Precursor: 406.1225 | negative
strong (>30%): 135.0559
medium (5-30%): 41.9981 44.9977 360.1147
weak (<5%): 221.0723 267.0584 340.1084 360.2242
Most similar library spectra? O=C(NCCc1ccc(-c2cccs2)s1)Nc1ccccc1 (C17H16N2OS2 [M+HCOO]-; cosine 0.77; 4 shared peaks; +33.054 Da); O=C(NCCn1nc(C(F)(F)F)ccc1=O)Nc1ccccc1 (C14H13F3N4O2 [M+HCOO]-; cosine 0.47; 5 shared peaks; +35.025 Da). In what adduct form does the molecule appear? [M+HCOO]-. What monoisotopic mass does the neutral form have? 361.1238. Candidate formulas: C18H17F2N3O3 (+1.4 ppm), C11H24ClN3O8 (-2.5 ppm), C10H24FN5O4S2 (-3.0 ppm), C10H21F2N5O5S (+3.2 ppm), C14H24N3O4PS (+4.9 ppm); 45 CHNOPSFCl formulas within 5 ppm. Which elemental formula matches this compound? C18H17F2N3O3. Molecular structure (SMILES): COc1cc(F)c(C2CNC(=O)C2NC(=O)Nc2ccccc2)c(F)c1. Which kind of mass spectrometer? Orbitrap ID-X. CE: 15% (normalized).
